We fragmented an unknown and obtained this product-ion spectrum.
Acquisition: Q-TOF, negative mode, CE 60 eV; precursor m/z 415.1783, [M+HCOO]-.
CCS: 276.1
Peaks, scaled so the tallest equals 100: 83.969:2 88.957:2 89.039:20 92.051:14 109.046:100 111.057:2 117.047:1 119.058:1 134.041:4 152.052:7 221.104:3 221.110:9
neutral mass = 370.1805
precursor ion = C21H24FN4O4-
fragments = 109.046 C7H6F-, 92.051 C6H6N-, 89.039 C7H5-
formula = C20H23FN4O2
rdbe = 11
groups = amide, urea, benzene ring, pyridine, piperazine, aryl fluoride
smiles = O=C(NCc1ccncc1C)N1CCN(C(=O)c2ccc(C)c(F)c2)CC1
name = 4-(3-fluoro-4-methylbenzoyl)-N-[(3-methylpyridin-4-yl)methyl]piperazine-1-carboxamide
